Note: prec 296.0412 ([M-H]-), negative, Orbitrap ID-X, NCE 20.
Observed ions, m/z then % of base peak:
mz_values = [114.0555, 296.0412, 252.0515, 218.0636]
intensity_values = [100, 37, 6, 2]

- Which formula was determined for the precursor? C13H14NO3S2-
- What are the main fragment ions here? 252.0515 C12H14NOS2-; 114.0555 C5H8NO2-
- Which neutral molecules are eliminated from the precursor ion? CO2 (carbon dioxide) to 252.0515
- Neutral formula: C13H15NO3S2
- Which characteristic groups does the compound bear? carboxylic acid; amide; thioether; pyrrolidine; thiophene
- Assigned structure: O=C(O)C1CCCN1C(=O)C1SCCc2sccc21
